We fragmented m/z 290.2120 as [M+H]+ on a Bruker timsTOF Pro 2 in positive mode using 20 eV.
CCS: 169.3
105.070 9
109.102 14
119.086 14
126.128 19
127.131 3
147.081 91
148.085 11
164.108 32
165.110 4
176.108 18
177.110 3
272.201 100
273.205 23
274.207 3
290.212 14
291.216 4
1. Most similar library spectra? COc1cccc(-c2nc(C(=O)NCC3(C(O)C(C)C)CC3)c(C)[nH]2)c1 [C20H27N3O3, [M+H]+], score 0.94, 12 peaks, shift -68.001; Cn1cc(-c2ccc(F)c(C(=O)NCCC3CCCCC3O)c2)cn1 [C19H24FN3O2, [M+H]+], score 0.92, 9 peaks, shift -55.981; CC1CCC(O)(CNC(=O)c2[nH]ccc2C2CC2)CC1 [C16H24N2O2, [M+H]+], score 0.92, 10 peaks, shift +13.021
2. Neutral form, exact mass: 289.2042
3. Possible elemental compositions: C11H27N7S (-0.5 ppm), C18H27NO2 (+1.9 ppm), C15H28FNO3 (-2.1 ppm), C15H31NO2S (-9.8 ppm); 6 CHNOPSFCl formulas within 10 ppm
4. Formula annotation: C18H27NO2
5. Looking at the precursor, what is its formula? C18H28NO2+
6. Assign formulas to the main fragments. 272.201 C18H26NO+, 176.108 C11H14NO+, 164.108 C10H14NO+, 147.081 C10H11O+, 126.128 C8H16N+
7. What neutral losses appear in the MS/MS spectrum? H2O (water) to 272.201
8. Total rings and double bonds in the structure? 6
9. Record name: N-[(2-hydroxy-1-methylcyclohexyl)methyl]-3-(4-methylphenyl)propanamide
10. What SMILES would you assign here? Cc1ccc(CCC(=O)NCC2(C)CCCCC2O)cc1
